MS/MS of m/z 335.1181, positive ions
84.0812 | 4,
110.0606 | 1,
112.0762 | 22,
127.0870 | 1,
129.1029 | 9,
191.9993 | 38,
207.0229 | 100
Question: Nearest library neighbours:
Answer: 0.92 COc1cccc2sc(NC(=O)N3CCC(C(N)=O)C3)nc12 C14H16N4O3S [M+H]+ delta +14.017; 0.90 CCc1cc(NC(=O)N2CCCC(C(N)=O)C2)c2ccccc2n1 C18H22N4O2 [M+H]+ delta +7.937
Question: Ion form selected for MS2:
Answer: [M+H]+
Question: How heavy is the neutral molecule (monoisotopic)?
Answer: 334.1100
Question: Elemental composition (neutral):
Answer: C15H18N4O3S
Question: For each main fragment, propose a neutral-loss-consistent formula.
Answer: 207.0229 C9H7N2O2S+, 191.9993 C8H4N2O2S+, 129.1029 C6H13N2O+, 112.0762 C6H10NO+, 84.0812 C5H10N+
Question: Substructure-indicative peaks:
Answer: 84.0812 = tetrahydropyridinium (piperidine type)
Question: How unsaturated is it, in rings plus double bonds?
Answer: 9
Question: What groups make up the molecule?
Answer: amide, methoxy, urea, benzene ring, piperidine, thiazole
Question: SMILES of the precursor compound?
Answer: COc1cccc2sc(NC(=O)N3CCC(C(N)=O)CC3)nc12
Question: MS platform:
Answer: Bruker timsTOF Pro 2
Question: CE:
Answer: 40 eV
Question: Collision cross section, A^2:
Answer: 177.4
